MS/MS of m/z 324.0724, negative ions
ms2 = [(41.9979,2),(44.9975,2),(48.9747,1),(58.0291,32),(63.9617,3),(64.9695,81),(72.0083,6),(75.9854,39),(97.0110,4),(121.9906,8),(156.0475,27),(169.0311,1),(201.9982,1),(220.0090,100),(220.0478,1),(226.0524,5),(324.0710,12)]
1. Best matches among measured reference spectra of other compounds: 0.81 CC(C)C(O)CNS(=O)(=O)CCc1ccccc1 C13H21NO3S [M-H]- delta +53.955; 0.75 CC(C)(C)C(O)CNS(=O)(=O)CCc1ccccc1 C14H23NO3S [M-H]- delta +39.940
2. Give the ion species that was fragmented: [M-H]-
3. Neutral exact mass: 325.0806
4. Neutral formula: C15H19NO3S2
5. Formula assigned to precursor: C15H18NO3S2-
6. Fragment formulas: 75.9854 CH2NOS-, 64.9695 HO2S-, 58.0291 C2H4NO-
7. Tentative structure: c1cccc(CCS(=O)(=O)NCC(O)c2sccc2C)c1
8. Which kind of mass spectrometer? Orbitrap ID-X
9. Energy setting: NCE 15%
